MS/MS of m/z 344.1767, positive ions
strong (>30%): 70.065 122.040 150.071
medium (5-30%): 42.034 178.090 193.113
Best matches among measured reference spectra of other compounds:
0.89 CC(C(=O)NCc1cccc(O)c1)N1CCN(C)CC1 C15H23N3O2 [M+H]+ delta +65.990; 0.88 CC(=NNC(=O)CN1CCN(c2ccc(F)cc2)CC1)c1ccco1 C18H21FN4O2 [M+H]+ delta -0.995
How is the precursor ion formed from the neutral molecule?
[M+H]+
Which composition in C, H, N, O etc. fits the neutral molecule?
C19H22FN3O2
MS2 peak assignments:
150.071 C9H9FN+, 122.040 C7H5FN+, 70.065 C4H8N+
Please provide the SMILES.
c1(C)ccc(O)c(NC(=O)CN2CCN(c3ccc(F)cc3)CC2)c1
Annotated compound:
2-[4-(4-fluorophenyl)-1-piperazinyl]-N-(2-hydroxy-5-methylphenyl)acetamide
MS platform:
Orbitrap ID-X
Energy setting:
NCE 60%
